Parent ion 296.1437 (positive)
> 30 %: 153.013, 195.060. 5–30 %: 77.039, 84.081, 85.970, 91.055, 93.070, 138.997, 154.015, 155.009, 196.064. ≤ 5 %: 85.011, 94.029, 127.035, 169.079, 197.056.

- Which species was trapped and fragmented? [M+H]+
- Formula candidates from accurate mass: C9H16F3N7O (-1.4 ppm), C13H26ClNO2S (-2.9 ppm), C14H21N3O2S (+3.3 ppm); 23 CHNOPSFCl formulas within 10 ppm
- What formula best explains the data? C14H21N3O2S
- Identify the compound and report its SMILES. C(=O)(Nc1nc2c(s1)CC(C)CC2)N1CCC(O)CC1
- Which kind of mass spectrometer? Bruker timsTOF Pro 2
- CE: 60 eV
- CCS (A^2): 173.8
